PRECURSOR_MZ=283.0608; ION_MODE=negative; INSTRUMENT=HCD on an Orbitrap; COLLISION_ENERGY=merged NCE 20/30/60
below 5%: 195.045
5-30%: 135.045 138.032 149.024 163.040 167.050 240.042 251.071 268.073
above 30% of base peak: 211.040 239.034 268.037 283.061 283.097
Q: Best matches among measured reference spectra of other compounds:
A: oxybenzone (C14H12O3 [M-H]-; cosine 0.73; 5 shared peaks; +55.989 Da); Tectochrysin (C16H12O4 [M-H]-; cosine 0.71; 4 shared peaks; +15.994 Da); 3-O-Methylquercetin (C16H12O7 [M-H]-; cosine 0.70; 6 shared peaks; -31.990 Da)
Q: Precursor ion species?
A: [M-H]-
Q: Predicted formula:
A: C16H12O5
Q: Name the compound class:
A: Flavonoids / O-methylated flavonoids
Q: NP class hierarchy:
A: Shikimates and Phenylpropanoids; Flavonoids
Q: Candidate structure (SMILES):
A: c1(OC)c(-c2ccccc2)oc2cc(O)cc(O)c2c1=O
Q: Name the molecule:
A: Galangin 3-methyl ether
